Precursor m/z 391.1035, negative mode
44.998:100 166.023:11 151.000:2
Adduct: [M+HCOO]-. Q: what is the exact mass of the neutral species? 346.1053. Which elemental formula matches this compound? C14H14F4N4O2. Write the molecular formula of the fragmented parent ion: C15H15F4N4O4-. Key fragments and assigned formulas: 166.023 C4H3F3N3O-. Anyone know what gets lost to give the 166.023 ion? C11H12FNO3. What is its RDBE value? 8. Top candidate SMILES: Cn1c(C(F)(F)F)nn(CCNC(=O)Cc2ccc(F)cc2)c1=O. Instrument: Orbitrap ID-X. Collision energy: NCE 60.
